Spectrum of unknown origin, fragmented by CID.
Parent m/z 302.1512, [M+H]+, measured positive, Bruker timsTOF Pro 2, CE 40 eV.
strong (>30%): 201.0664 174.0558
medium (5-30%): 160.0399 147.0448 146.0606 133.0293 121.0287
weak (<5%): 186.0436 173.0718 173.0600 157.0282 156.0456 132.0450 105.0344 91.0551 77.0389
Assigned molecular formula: C16H19N3O3
Annotated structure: Cn1cc(Oc2ccccc2C(=O)NC2CCCOC2)cn1
Library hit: 2-[(1-methyl-1H-pyrazol-4-yl)oxy]-N-(oxan-3-yl)benzamide
